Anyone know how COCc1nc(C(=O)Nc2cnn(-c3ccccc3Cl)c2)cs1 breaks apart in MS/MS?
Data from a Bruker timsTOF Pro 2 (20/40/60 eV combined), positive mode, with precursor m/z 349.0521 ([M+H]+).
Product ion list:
m/z  norm. int.  assignment
156.013  100  C6H6NO2S+
349.052  71  C15H14ClN4O2S+
317.026  37  C14H10ClN4OS+
331.043  9  C15H12ClN4OS+
174.023  6
284.047  6  C14H10N3O2S+
98.007  5  C4H4NS+
126.002  5  C5H4NOS+
180.024  3
281.050  3  C14H9N4OS+
290.015  2
CCS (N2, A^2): 185.1
